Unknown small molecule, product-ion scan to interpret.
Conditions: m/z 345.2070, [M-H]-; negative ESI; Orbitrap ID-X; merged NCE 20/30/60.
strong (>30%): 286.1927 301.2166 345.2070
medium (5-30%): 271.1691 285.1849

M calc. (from [M-H]-): 345.2070 + 1.0073 = 346.2143 Da
Even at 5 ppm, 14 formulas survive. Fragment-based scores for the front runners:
C21H30O4 -0.4 ppm, 100%
C11H28F2N6O4 +0.8 ppm, 100%
C16H31ClN4O2 +2.1 ppm, 49%
C14H30N6O2S -2.4 ppm, 100%
C18H31FO5 -3.7 ppm, 54%
Rather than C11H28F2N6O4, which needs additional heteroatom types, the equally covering C21H30O4 is selected (-0.4 ppm, RDBE 7).
Can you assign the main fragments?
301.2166 C20H29O2-, loss of carbon dioxide (CO2)
286.1927 C19H26O2-, loss of C2H3O2
285.1849 C19H25O2-, loss of C2H4O2
271.1691 C18H23O2-, loss of C3H6O2
Bond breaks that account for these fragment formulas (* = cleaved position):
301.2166 *C12CCCC(C)(C)C1CCc1cc(C(C)C)c(OC)c(O)c12
The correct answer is 12-O-Methylcarnosic acid, C21H30O4, SMILES COc1c(C(C)C)cc2c(c1O)C1(C(=O)O)CCCC(C)(C)C1CC2.
Where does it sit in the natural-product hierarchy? Terpenoids > Diterpenoids > Abietane diterpenoids
